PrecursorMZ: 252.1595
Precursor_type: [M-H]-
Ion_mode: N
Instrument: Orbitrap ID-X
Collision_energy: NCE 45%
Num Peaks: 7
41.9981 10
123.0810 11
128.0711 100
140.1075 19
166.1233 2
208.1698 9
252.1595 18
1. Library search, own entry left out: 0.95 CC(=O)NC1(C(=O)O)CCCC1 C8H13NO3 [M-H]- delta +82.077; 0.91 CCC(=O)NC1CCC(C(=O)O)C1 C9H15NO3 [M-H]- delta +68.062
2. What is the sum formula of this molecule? C14H23NO3
3. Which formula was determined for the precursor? C14H22NO3-
4. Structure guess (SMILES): CC1(C)C(C(=O)N2CCC(C(=O)O)CC2)C1(C)C
